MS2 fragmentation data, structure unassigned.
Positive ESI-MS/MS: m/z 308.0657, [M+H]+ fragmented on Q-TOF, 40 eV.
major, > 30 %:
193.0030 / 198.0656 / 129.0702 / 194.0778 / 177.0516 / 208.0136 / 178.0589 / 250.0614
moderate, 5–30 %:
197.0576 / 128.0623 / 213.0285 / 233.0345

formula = C13H13ClF3NO2
smiles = O=C(CO)NCC1(c2cc(C(F)(F)F)ccc2Cl)CC1
